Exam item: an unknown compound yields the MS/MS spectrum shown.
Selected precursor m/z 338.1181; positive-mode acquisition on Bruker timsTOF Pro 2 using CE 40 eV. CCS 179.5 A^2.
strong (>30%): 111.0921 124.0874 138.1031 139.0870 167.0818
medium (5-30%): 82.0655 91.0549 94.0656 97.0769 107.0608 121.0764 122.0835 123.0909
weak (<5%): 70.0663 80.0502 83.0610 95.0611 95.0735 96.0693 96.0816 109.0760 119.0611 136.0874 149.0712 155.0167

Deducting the [M+H]+ adduct from the precursor gives 338.1181 - 1.0073 = 337.1108 Da.
Tolerance 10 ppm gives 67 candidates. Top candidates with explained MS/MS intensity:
C12H20FN3O5S +0.2 ppm, 100%
C10H14F3N7O3 -0.6 ppm, 100%
C15H17ClFN5O +0.8 ppm, 100%
C13H13F2N7O2 +2.8 ppm, 100%
C15H19N3O4S +3.5 ppm, 100%
C15H19N3O4S and C10H14F3N7O3 explain the fragments about equally well. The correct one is C15H19N3O4S (+3.5 ppm, RDBE 8).
Identify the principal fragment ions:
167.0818 C8H11N2O2+, loss of C7H9NO2S
139.0870 C7H11N2O+, loss of C8H9NO3S
138.1031 C7H12N3+, loss of C8H8O4S
124.0874 C6H10N3+, loss of C9H10O4S
111.0921 C6H11N2+, loss of C9H9NO4S
Interpreted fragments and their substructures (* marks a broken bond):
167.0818 *C(C(=O)O)c1c(C)nn(C)c1C
138.1031 *NC(*)c1c(C)nn(C)c1C
111.0921 *c1c(C)nn(C)c1C
Answer: C15H19N3O4S, Cc1ccc(S(=O)(=O)NC(C(=O)O)c2c(C)nn(C)c2C)cc1
